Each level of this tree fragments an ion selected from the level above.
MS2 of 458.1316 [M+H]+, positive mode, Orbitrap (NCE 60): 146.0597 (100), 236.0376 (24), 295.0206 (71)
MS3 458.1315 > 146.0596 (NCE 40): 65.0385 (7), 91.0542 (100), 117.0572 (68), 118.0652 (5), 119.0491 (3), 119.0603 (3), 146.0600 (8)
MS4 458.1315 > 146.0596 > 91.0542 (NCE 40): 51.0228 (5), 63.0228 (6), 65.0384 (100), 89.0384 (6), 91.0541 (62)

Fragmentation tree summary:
C21H24N5O3S2+ -(C12H16N4O2S2)-> C9H8NO+ -(C2HNO)-> C7H7+
Formula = C21H23N5O3S2
Smiles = O=C(c1ccc(NC2=NC3CS(=O)(=O)CC3S2)cc1)N1CCN(c2ccccn2)CC1
